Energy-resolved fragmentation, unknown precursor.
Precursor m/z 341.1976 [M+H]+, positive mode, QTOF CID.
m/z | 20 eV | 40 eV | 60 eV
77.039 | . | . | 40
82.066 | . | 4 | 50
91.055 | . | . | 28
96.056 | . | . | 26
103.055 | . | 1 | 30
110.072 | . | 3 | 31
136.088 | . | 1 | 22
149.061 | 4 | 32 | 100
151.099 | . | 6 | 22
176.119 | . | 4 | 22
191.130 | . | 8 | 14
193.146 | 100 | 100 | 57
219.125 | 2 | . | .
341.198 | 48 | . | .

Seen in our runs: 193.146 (C10H17N4+) tops the low-energy scan, 149.061 (C9H9O2+) tops the high-energy scan.
{"fragments": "193.146 C10H17N4+, 191.130 C10H15N4+, 176.119 C10H14N3+, 151.099 C7H11N4+, 149.061 C9H9O2+, 136.088 C7H10N3+, 110.072 C5H8N3+, 103.055 C8H7+", "formula": "C19H24N4O2", "smiles": "CCc1ccc(O)c(C(=O)N2CCC(c3nncn3C3CC3)CC2)c1"}
